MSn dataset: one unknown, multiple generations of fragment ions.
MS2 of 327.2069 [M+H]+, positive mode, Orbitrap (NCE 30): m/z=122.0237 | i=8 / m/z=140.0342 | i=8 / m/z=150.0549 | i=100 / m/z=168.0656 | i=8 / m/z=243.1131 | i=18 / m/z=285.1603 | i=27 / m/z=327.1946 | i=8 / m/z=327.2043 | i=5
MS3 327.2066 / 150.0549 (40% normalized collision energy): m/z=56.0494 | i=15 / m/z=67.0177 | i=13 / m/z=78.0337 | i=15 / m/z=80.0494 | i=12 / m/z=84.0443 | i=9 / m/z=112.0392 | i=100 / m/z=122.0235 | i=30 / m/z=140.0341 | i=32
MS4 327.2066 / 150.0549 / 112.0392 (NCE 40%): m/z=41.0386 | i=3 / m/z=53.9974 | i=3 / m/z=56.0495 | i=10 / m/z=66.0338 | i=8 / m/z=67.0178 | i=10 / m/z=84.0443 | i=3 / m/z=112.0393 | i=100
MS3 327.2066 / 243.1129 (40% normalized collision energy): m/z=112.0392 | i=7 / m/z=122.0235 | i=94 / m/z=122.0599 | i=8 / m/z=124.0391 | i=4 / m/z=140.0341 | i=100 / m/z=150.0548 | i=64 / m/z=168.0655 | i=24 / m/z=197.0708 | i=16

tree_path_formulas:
C20H27N2O2+, minus C12H19N gives C8H8NO2+, minus C3H2 gives C5H6NO2+
C20H27N2O2+, minus C6H12 gives C14H15N2O2+
1. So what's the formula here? C20H26N2O2
2. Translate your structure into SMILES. CCOc1ncccc1C(=O)Nc1c(C(C)C)cccc1C(C)C
